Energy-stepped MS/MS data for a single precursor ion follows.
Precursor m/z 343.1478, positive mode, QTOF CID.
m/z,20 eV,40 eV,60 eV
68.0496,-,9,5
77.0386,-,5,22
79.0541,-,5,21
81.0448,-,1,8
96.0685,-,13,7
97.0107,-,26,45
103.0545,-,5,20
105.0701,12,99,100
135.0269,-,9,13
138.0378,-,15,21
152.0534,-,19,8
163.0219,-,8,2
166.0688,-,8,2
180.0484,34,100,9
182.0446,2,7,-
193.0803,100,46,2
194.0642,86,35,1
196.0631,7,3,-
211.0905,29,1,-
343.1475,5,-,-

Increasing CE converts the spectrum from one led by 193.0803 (C10H13N2S+) to one led by 105.0701 (C8H9+).
Precursor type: [M+H]+. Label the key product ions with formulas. 211.0905 C10H15N2OS+, 194.0642 C10H12NOS+, 193.0803 C10H13N2S+, 180.0484 C9H10NOS+, 152.0534 C8H10NS+, 138.0378 C7H8NS+, 135.0269 C8H7S+, 105.0701 C8H9+. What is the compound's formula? C19H22N2O2S. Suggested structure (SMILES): CC(C(=O)NC1CCC(=O)N(C)C1c1cccs1)c1ccccc1.
